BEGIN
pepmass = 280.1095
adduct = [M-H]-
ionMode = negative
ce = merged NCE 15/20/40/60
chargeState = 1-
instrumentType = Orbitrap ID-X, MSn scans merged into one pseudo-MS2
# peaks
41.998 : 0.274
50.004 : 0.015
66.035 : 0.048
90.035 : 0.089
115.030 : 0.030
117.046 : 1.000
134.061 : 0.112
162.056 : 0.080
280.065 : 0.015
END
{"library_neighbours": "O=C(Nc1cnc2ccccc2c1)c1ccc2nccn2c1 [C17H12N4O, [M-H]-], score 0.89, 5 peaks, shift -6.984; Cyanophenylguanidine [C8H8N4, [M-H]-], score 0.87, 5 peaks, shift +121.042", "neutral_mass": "281.1164", "formula": "C16H15N3O2", "smiles": "N#Cc1ccc(NC(=O)NCC(O)c2ccccc2)cc1"}
